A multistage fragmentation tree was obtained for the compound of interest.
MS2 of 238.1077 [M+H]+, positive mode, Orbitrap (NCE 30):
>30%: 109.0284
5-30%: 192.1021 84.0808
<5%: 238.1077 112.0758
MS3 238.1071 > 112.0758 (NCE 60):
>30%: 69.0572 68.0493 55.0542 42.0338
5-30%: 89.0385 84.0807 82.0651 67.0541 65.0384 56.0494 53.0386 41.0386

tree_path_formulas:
C12H16NO4+ -(C6H6O3)-> C6H10NO+
{"formula": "C12H15NO4", "smiles": "Cc1ccc(C(=O)N2CCC(C)(C(=O)O)C2)o1"}
